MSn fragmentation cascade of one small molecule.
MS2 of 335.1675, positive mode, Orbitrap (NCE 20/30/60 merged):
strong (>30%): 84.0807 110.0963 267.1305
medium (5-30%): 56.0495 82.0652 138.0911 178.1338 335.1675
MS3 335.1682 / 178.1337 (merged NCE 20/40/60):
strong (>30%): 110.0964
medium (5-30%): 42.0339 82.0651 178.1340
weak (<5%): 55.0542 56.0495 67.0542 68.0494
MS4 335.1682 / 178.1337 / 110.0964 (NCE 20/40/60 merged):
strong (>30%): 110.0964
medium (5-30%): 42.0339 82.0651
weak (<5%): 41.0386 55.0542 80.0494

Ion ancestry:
C17H21F2N4O+, minus C7H5F2NO gives C10H16N3+, minus C3H4N2 gives C7H12N+
- Which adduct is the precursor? [M+H]+
- Which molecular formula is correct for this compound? C17H20F2N4O
- In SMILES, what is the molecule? c1cc(F)c(F)cc1NC(=O)C(C)N1CCCC(n2cccn2)C1
